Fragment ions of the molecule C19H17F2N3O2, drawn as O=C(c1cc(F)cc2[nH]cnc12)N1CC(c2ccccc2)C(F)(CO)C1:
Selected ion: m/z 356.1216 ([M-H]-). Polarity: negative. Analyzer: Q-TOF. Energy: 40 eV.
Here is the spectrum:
Tall: 135.0370
Medium: 135.0329 156.0821 160.0301 162.0246 178.0389 178.0452 288.0936 301.0712 306.1042 318.1030
